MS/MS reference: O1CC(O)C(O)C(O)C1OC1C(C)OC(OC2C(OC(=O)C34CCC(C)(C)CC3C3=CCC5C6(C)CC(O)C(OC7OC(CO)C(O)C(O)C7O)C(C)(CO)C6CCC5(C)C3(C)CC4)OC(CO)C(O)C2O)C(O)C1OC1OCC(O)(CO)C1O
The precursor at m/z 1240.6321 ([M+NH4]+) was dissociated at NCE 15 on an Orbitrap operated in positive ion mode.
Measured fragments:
# s (over 30%)
273.0970 [C12H17O7+] 279.1082 [C11H19O8+] 309.1177 [C12H21O9+] 453.3363 471.3474 489.3586 635.4136 [C36H59O9+]
